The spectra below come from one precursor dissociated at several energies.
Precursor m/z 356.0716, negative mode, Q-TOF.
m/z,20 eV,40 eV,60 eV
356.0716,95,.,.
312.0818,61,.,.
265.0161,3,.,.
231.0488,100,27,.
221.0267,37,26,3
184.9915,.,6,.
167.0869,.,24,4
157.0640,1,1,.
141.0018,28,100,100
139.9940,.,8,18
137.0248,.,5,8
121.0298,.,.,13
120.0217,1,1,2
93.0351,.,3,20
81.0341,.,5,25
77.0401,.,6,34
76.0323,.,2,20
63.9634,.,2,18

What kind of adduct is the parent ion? [M-H]-
Assign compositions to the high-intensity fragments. 312.0818 C16H14N3O2S-, 141.0018 C6H5O2S-, 139.9940 C4H2N3OS-, 121.0298 C7H5O2-, 93.0351 C6H5O-, 77.0401 C6H5-, 76.0323 C6H4-, 63.9634 O2S-
Best-fit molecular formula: C17H15N3O4S
Identify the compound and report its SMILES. O=C(O)c1ccc(S(=O)(=O)Nc2cnn(Cc3ccccc3)c2)cc1
